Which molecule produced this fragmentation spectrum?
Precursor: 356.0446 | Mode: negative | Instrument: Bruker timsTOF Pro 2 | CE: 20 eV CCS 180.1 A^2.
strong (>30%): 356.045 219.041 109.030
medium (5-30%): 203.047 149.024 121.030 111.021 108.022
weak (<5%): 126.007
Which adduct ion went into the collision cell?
[M-H]-
Formula:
C17H12ClN3O4
Inferred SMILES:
O=C(Nc1nonc1-c1ccc(Cl)cc1)C1COc2ccccc2O1
Common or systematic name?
N-[4-(4-chlorophenyl)-1,2,5-oxadiazol-3-yl]-2,3-dihydro-1,4-benzodioxine-2-carboxamide
